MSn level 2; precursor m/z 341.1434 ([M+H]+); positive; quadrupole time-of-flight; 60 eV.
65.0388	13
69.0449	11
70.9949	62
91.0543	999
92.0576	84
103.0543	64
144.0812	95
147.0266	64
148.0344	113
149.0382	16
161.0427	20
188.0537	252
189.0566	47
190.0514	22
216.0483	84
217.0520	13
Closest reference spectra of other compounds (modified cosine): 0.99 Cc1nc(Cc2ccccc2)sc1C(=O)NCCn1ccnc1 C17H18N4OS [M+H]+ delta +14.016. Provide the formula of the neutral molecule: C18H20N4OS. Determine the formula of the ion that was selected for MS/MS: C18H21N4OS+. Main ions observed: 216.0483 C12H10NOS+, 188.0537 C11H10NS+, 91.0543 C7H7+. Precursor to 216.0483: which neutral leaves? C6H11N3. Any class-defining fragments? 91.0543 = benzyl/tropylium. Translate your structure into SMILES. Cc1nc(Cc2ccccc2)sc1C(=O)NC(C)Cn1ccnc1. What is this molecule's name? 2-benzyl-N-[1-(1H-imidazol-1-yl)propan-2-yl]-4-methyl-1,3-thiazole-5-carboxamide.
